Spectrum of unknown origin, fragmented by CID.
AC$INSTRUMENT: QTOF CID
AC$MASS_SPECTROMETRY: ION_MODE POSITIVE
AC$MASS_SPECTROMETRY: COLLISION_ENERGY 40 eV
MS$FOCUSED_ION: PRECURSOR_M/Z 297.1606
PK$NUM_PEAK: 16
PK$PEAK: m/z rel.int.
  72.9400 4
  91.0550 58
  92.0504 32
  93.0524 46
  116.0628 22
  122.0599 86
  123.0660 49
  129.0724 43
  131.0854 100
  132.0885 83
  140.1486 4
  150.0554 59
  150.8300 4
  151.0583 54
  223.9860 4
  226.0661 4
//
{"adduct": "[M+H]+", "formula": "C18H20N2O2", "smiles": "Cc1cccn(CC(=O)NC2CCCc3ccccc32)c1=O"}
